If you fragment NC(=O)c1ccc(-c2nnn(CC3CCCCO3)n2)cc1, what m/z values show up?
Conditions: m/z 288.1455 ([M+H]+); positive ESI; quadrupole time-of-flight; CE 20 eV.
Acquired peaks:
mz,intensity,formula
79.054,6,C6H7+
81.070,60,C6H9+
99.081,84,C6H11O+
134.060,6,
147.057,3,
162.067,4,
190.073,20,C8H8N5O+
288.146,100,C14H18N5O2+
